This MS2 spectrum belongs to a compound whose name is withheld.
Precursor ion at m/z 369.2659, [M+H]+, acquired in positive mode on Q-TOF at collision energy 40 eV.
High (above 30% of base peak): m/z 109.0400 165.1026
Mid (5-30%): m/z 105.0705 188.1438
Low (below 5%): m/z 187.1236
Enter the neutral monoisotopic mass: 368.2576. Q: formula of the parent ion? C22H33N4O+. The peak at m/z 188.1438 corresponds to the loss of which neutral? C9H15N3O. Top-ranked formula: C22H32N4O. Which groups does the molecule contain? amide, tertiary amine, benzene ring, piperidine, pyrazole. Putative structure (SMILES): CCC(C)n1ncc(C(=O)NC2CCN(Cc3cccc(C)c3)CC2)c1C.
